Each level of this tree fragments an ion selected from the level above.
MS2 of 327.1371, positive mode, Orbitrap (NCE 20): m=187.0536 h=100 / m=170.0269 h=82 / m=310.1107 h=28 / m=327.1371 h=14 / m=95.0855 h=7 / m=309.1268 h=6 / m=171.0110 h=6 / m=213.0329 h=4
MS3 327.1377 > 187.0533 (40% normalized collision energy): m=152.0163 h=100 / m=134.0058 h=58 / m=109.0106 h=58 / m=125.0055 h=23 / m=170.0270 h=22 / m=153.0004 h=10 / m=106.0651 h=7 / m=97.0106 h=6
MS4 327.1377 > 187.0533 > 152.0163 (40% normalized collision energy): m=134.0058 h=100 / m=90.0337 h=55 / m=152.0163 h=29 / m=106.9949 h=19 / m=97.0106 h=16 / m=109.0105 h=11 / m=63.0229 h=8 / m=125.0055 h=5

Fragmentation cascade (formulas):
C15H23N2O4S+ -(C8H12O2)-> C7H11N2O2S+ -(H5NO)-> C7H6NOS+
- What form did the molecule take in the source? [M+H]+
- Formula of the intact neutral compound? C15H22N2O4S
- 2D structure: NS(=O)(=O)c1ccccc1CNC(=O)C(O)C1CCCCC1
